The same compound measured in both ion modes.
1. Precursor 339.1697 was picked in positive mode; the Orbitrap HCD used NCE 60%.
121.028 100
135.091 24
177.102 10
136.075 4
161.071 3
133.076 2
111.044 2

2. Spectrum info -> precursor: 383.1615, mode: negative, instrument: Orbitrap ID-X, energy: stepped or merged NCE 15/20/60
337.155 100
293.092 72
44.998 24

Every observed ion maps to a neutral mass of 338.1624 from 339.1697 as [M+H]+; 338.1633 from 383.1615 as [M+HCOO]-.
1. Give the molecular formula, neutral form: C20H22N2O3
2. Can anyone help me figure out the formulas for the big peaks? from the [M+H]+ precursor, 177.102 C10H13N2O+; 136.075 C8H10NO+; 135.091 C8H11N2+; 121.028 C7H5O2+
3. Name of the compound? N-(1-acetyl-2,3-dihydro-1H-indol-6-yl)-4-(propan-2-yloxy)benzamide
4. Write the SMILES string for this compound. CC(=O)N1CCc2ccc(NC(=O)c3ccc(OC(C)C)cc3)cc21
